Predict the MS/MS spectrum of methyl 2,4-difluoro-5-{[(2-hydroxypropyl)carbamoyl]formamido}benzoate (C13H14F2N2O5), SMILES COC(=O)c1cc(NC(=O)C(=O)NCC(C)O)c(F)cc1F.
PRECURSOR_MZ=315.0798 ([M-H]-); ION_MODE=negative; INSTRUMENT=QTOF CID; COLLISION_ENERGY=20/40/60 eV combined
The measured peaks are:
{87.011, 22}  {107.018, 21}[C6H2FN-]  {113.998, 4}  {115.009, 3}  {135.013, 76}  {151.009, 2}  {164.040, 2}  {186.037, 2}[C8H6F2NO2-]  {194.026, 100}[C9H5FNO3-]  {209.039, 3}  {210.022, 6}  {223.052, 8}  {251.046, 3}[C11H8FN2O4-]  {251.049, 7}  {251.052, 5}  {267.076, 11}[C12H12FN2O4-]  {267.081, 22}  {295.076, 12}[C13H12FN2O5-]
